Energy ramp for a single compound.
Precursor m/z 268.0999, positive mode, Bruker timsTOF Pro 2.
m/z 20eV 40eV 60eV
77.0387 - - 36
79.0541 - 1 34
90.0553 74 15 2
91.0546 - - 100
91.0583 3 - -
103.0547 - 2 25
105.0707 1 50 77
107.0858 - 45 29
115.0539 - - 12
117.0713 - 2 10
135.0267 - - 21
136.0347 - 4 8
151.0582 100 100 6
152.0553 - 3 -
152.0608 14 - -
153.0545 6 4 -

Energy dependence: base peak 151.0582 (C9H11S+) at low CE -> 91.0546 (C7H7+) at high CE.
ADDUCT	[M+H]+
FRAGMENTS	151.0582 C9H11S+; 135.0267 C8H7S+; 107.0858 C8H11+; 105.0707 C8H9+; 103.0547 C8H7+; 91.0546 C7H7+; 90.0553 C3H8NO2+; 77.0387 C6H5+
FORMULA	C13H17NO3S
SMILES	Cc1ccc(SCC(=O)NC(C)C(=O)O)c(C)c1
NAME	(2R)-2-{2-[(2,4-dimethylphenyl)sulfanyl]acetamido}propanoic acid
